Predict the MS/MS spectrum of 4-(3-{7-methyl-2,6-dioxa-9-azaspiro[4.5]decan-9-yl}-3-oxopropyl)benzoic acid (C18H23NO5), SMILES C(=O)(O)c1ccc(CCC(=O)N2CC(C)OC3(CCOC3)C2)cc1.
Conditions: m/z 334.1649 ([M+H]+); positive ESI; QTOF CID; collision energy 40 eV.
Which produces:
(83.049 100)[C5H7O+] (131.050 64)[C9H7O+] (149.061 58)[C9H9O2+] (105.070 38)[C8H9+] (88.076 21)[C4H10NO+] (135.045 16)[C8H7O2+] (158.118 15)[C8H16NO2+] (82.066 13)[C5H8N+]
Collision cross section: 181.4
